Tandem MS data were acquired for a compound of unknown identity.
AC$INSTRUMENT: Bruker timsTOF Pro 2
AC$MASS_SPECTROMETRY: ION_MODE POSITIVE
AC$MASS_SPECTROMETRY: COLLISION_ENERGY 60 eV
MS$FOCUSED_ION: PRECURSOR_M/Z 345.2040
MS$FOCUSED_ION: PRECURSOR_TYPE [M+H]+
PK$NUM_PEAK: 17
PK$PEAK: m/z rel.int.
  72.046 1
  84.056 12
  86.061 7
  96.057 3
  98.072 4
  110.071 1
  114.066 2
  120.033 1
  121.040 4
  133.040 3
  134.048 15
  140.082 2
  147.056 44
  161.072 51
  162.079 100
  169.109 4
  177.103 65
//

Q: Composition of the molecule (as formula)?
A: C17H24N6O2
Q: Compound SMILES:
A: n1(C)cnnc1C1CN(C(=O)Nc2ccc(C(C)(C)C)nc2)CCO1
